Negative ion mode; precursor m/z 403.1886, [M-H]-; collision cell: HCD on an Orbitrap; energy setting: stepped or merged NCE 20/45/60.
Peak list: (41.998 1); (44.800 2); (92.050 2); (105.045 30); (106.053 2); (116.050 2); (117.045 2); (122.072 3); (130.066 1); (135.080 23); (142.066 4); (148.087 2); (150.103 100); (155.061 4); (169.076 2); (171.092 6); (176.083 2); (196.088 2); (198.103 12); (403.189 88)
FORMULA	C22H24N6O2
SMILES	Cn1nc2c(c1NC(=O)C(=O)N1CCc3c(cnn3-c3ccccc3)C1)CCCC2
